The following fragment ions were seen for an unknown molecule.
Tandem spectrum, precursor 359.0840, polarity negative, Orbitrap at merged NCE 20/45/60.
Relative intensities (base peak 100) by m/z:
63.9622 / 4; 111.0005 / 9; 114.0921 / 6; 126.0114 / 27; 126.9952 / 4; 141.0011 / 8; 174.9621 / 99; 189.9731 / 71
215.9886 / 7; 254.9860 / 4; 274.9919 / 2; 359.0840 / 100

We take [M-H]-, so the intact neutral weighs 359.0840 + 1.0073 = 360.0913 Da.
formula_candidates=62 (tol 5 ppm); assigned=C15H21ClN2O4S; error=+0.6 ppm; rdbe=6
The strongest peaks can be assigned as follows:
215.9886 C8H7ClNO2S-, loss of C7H13NO2
189.9731 C6H5ClNO2S-, loss of C9H15NO2
174.9621 C6H4ClO2S-, loss of C9H16N2O2
141.0011 C6H5O2S-, loss of C9H15ClN2O2
114.0921 C6H12NO-, loss of C9H8ClNO3S
111.0005 C6H4Cl-, loss of C9H16N2O4S
63.9622 O2S-, loss of C15H20ClN2O2
Portions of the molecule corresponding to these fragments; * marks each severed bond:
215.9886 *C(C)NS(=O)(=O)c1ccc(Cl)cc1
189.9731 *NS(=O)(=O)c1ccc(Cl)cc1
174.9621 *S(=O)(=O)c1ccc(Cl)cc1
141.0011 *c1ccc(S(*)(=O)=O)cc1
It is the C15H21ClN2O4S compound drawn as CC(NS(=O)(=O)c1ccc(Cl)cc1)C(=O)NCC1(O)CCCC1.
Stereochemistry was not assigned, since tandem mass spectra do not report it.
